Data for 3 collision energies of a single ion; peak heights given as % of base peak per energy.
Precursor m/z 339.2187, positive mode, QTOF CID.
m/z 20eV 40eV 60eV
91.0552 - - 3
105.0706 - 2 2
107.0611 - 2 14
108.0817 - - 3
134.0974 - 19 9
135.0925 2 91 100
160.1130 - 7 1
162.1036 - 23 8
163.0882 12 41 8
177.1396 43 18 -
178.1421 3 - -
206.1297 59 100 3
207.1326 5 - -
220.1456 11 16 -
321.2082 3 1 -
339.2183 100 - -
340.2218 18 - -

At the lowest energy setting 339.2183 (C20H27N4O+) is the base peak; at the highest, 135.0925 (C8H11N2+) is.
1. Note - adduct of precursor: [M+H]+
2. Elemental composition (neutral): C20H26N4O
3. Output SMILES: CN1CCN(C(=O)Cc2n[nH]c3c2CCCC3)C(c2ccccc2)C1
